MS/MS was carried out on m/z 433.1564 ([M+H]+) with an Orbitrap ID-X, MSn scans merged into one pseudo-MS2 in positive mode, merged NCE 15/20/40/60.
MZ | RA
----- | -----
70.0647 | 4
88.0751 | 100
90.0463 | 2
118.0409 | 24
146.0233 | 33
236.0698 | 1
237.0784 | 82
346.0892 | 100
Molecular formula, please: C25H24N2O3S. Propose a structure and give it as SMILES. O=C(Nc1ccccc1C(=O)N1CCOCC1)c1ccc(CSc2ccccc2)cc1. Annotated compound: N-[2-(4-morpholinylcarbonyl)phenyl]-4-[(phenylthio)methyl]benzamide.
